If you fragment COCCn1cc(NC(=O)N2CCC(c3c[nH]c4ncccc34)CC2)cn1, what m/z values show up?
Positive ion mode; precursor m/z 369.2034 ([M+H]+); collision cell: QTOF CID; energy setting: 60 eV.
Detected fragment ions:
81.045/0.334 "C4H5N2+";109.040/0.534 "C5H5N2O+";119.060/0.899 "C7H7N2+";121.076/0.336;131.061/0.490 "C8H7N2+";136.051/1.000 "C6H6N3O+";144.068/0.356 "C9H8N2+";147.092/0.435 "C9H11N2+"
